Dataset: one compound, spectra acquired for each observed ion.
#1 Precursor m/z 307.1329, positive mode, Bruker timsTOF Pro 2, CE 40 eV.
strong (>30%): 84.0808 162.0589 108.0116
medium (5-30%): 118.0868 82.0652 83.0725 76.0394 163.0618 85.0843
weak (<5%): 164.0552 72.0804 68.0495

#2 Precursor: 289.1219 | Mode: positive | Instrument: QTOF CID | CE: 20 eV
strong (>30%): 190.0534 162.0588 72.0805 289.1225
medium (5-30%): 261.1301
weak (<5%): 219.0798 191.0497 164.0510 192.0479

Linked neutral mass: 306.1256 from 307.1329 as [M+H]+; 306.1252 from 289.1219 as [M+H-H2O]+
Assigned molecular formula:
C12H22N2O5S
Major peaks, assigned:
from the [M+H-H2O]+ precursor, 261.1301 C11H21N2O3S+, 219.0798 C8H15N2O3S+, 190.0534 C7H12NO3S+, 162.0588 C6H12NO2S+, 72.0805 C4H10N+
Any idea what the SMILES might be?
CC(C)N(CC(=O)O)C(=O)C1CCN(S(C)(=O)=O)CC1
